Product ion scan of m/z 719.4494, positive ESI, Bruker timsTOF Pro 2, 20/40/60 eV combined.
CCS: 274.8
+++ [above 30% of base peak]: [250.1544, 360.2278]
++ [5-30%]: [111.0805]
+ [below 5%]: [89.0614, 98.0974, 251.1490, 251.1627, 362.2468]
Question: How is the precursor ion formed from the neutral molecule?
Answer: [2M+H]+
Question: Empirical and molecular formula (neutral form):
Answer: C20H29N3O3
Question: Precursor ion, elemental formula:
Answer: C40H59N6O6+
Question: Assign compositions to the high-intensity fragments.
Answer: 360.2278 C20H30N3O3+, 250.1544 C13H20N3O2+, 111.0805 C7H11O+
Question: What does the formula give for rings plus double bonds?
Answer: 8
Question: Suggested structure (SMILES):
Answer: CCC1(C)CC1C(=O)N1CC(NC(=O)c2cncc(OC)c2)CCC1C
Question: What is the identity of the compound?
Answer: N-[1-(2-ethyl-2-methylcyclopropanecarbonyl)-6-methylpiperidin-3-yl]-5-methoxypyridine-3-carboxamide
